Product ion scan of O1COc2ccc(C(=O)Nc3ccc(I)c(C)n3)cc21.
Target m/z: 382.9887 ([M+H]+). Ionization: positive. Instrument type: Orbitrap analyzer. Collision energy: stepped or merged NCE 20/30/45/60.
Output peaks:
[(65.0382,62),(91.0412,63),(121.0280,63),(139.0387,46),(149.0230,1000),(190.9349,24),(217.9462,71),(235.9565,78),(260.9515,21),(364.9772,319),(382.9878,576)]
